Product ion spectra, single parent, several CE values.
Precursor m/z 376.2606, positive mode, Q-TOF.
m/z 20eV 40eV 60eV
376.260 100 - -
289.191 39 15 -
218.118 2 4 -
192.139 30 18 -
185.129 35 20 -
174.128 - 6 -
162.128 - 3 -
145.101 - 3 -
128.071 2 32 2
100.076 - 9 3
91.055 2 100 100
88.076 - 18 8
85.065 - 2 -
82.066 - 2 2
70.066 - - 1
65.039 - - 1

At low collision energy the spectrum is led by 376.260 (C21H34N3O3+); at high energy, 91.055 (C7H7+) takes over.
Q: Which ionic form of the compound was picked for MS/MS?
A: [M+H]+
Q: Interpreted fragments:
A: 289.191 C17H25N2O2+, 192.139 C12H18NO+, 185.129 C9H17N2O2+, 128.071 C6H10NO2+, 91.055 C7H7+, 88.076 C4H10NO+
Q: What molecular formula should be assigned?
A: C21H33N3O3
Q: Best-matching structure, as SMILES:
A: CC(C)(CNC(=O)N1CCC(COCc2ccccc2)C1)N1CCOCC1
